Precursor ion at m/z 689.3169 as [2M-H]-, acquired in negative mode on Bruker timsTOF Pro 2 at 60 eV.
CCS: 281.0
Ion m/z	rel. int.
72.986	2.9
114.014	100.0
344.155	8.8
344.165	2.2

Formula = C17H23N5OS
Fragments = 344.155 C17H22N5OS-; 114.014 C3H4N3S-
Smiles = Cc1nnc(NC(=O)NC2CCN(CCc3ccccc3)CC2)s1
